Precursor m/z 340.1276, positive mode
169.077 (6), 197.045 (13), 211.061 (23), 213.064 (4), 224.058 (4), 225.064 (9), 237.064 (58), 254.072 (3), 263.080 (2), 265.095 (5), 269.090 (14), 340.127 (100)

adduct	[M+H]+
formula	C16H16F3N3O2
smiles	COC1CC(C(N)=O)N(c2ccnc3cc(C(F)(F)F)ccc23)C1
instrument	Bruker timsTOF Pro 2
collision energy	stepped 20/40/60 eV
ccs	173.6
